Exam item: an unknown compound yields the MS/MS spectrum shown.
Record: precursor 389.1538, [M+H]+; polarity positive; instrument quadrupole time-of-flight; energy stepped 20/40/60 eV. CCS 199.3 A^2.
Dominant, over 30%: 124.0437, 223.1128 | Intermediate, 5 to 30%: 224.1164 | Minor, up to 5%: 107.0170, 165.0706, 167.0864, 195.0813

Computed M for [M+H]+: 389.1538 - 1.0073 = 388.1465
Of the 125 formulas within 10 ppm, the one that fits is C20H24N2O4S (+2.2 ppm, RDBE 10).
Candidate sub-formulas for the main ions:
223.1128 C16H15O+, loss of C4H10N2O3S
195.0813 C14H11O+, loss of C6H14N2O3S
124.0437 C3H10NO2S+, loss of C17H15NO2
The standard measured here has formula C20H24N2O4S and structure CC1Cc2cc(-c3ccc(CNC(=O)NCCS(C)(=O)=O)cc3)ccc2O1.
